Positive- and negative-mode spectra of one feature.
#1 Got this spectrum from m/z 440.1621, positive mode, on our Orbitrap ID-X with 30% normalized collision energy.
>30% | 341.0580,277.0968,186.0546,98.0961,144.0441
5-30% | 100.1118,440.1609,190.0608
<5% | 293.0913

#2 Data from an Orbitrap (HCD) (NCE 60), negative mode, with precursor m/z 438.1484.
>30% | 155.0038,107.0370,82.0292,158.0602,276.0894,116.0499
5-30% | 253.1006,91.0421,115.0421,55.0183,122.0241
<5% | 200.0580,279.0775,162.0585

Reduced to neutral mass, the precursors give 439.1548 from 440.1621 as [M+H]+; 439.1557 from 438.1484 as [M-H]-.
{"formula": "C23H25N3O4S", "fragments": "from the [M-H]- precursor, 276.0894 C17H12N2O2-; 253.1006 C12H17N2O2S-; 155.0038 C6H5NO2S-; 116.0499 C8H6N-; 82.0292 C4H4NO-", "smiles": "Cc1onc(-c2ccccc2)c1C(=O)Nc1ccc(S(=O)(=O)N2CCC(C)CC2)cc1"}
